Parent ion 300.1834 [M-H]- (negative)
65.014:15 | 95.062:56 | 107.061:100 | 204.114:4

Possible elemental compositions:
C8H25ClFN9 (+0.4 ppm), C16H23N5O (+1.4 ppm), C16H31NS2 (+2.9 ppm); 10 CHNOPSFCl formulas within 10 ppm
Which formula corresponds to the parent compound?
C16H23N5O
Annotate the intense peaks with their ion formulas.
204.114 C11H14N3O-; 107.061 C6H7N2-; 95.062 C5H7N2-; 65.014 C3HN2-
Functional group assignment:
amide; pyrazole
Enter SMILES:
Cc1cc(C)n(CC(C)CNC(=O)c2cc(C3CC3)[nH]n2)n1
Assigned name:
5-cyclopropyl-N-[3-(3,5-dimethyl-1H-pyrazol-1-yl)-2-methylpropyl]-1H-pyrazole-3-carboxamide
Which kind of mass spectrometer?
Bruker timsTOF Pro 2
CE:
40 eV
CCS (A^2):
181.3
